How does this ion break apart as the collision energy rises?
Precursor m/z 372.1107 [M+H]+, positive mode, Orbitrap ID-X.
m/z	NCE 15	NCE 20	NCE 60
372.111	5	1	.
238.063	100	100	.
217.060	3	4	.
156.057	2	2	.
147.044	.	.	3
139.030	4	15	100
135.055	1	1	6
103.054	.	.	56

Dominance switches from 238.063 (C12H13ClNO2+) to 139.030 (C8H8Cl+) across the collision energy range.
Annotated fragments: 238.063 C12H13ClNO2+; 139.030 C8H8Cl+; 103.054 C8H7+. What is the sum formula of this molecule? C19H18ClN3O3. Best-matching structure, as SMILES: O=C(CCC(=O)Nc1noc2ccccc12)NCCc1ccc(Cl)cc1. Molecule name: N-(1,2-BENZOXAZOL-3-YL)-N'-[2-(4-CHLOROPHENYL)ETHYL]BUTANEDIAMIDE.
